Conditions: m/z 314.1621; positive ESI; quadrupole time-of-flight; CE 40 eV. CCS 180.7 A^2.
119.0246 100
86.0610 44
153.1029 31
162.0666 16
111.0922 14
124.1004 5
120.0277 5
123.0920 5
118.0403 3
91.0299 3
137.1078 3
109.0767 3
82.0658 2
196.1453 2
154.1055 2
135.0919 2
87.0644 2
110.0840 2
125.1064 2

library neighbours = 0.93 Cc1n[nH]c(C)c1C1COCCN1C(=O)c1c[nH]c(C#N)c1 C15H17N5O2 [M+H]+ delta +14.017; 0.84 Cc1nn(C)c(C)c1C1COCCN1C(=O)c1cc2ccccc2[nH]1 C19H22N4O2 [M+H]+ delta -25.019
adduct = [M+H]+
neutral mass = 313.1539
formula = C16H19N5O2
fragments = 162.0666 C8H8N3O+, 153.1029 C8H13N2O+, 124.1004 C7H12N2+, 123.0920 C7H11N2+, 119.0246 C6H3N2O+, 118.0403 C6H4N3+, 111.0922 C6H11N2+, 86.0610 C4H8NO+
smiles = C1(c2c(C)nn(C)c2C)COCCN1C(=O)c1c[nH]c(C#N)c1
